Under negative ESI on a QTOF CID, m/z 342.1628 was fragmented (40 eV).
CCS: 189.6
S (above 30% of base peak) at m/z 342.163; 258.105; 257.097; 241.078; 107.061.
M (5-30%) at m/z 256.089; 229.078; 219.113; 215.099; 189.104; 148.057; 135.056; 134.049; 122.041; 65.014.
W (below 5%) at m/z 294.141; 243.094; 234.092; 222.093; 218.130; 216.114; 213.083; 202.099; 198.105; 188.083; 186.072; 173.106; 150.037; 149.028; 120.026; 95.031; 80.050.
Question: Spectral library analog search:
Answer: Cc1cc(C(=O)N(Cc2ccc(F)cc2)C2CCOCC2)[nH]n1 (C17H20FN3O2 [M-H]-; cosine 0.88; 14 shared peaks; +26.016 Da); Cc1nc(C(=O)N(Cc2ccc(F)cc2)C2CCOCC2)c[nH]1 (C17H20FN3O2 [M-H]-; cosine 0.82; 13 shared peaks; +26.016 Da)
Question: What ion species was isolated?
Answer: [M-H]-
Question: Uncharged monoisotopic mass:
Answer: 343.1696
Question: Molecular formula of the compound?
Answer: C19H22FN3O2
Question: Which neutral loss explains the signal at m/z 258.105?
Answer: C5H8O
Question: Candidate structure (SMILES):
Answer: O=C(c1cc(C2CC2)[nH]n1)N(Cc1ccc(F)cc1)C1CCOCC1
